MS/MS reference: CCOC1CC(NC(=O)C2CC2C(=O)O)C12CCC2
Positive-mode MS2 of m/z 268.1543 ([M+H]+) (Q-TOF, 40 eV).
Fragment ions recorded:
67.042   8
67.055   30
69.058   11
77.039   63
80.051   5
81.070   5
82.066   31
84.045   5
91.055   76
93.070   100
94.030   4
96.046   6
108.044   5
110.097   75
112.040   10
113.024   87
135.042   5
143.074   5
158.096   7
